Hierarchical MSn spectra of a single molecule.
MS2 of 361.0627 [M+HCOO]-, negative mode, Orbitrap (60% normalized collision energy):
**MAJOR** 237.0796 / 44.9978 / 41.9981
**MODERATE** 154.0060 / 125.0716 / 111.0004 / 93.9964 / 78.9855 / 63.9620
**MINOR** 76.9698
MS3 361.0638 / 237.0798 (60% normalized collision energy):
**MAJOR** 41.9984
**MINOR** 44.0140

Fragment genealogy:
C14H18ClN2O5S-, minus C2H4O4S gives C12H14ClN2O-
FORMULA	C13H17ClN2O3S
SMILES	CS(=O)(=O)N1CCCC(NC(=O)c2cccc(Cl)c2)C1
